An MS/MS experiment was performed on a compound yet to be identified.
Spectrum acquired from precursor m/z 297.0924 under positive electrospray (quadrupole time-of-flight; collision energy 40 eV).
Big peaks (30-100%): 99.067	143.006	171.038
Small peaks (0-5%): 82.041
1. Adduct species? [M+H]+
2. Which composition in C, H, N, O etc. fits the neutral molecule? C13H14ClFN4O
3. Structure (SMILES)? c1cc(C(C)(C)C(=O)Nc2n[nH]c(C)n2)c(F)cc1Cl
